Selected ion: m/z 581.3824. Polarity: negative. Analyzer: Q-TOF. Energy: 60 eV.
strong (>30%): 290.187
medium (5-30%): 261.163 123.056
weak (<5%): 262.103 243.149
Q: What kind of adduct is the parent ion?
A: [2M-H]-
Q: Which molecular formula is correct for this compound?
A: C16H25N3O2
Q: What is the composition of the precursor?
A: C32H49N6O4-
Q: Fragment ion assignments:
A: 290.187 C16H24N3O2-; 261.163 C15H21N2O2-; 123.056 C6H7N2O-
Q: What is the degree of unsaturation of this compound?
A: 6
Q: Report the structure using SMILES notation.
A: NCC(C(=O)NCc1cncc(O)c1)C1CCCCCC1
Q: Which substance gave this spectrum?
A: 3-amino-2-cycloheptyl-N-[(5-hydroxypyridin-3-yl)methyl]propanamide
